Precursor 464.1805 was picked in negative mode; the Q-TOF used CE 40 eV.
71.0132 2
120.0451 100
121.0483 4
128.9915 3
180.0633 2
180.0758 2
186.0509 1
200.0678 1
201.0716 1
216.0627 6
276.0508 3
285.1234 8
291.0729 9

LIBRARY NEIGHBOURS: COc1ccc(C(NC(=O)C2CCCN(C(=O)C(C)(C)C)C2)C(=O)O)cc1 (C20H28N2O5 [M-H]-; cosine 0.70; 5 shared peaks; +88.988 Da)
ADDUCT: [M+HCOO]-
NEUTRAL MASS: 419.1821
FORMULA: C22H24F3N3O2
FRAGMENTS: 120.0451 C7H6NO-
SMILES: O=C(NCCC(=O)N1CCN(Cc2cccc(C(F)(F)F)c2)CC1)c1ccccc1
NAME: N-[3-oxo-3-(4-{[3-(trifluoromethyl)phenyl]methyl}piperazin-1-yl)propyl]benzamide
